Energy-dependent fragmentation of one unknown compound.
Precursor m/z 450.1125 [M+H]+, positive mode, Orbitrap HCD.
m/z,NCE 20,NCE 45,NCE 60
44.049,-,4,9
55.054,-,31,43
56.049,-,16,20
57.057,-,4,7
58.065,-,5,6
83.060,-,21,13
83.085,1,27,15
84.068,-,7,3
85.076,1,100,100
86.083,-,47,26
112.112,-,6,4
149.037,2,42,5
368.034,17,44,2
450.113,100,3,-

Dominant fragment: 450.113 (C18H23F3N3O3S2+) at low energy, 85.076 (C4H9N2+) at high energy.
From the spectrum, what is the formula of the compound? C18H22F3N3O3S2
Annotated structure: C1CCCC(N2CCN(S(=O)(=O)c3cc(-c4cc(C(F)(F)F)on4)cs3)CC2)C1
Exam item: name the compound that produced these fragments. 1-CYCLOHEXYL-4-({4-[5-(TRIFLUOROMETHYL)-1,2-OXAZOL-3-YL]THIOPHEN-2-YL}SULFONYL)PIPERAZINE
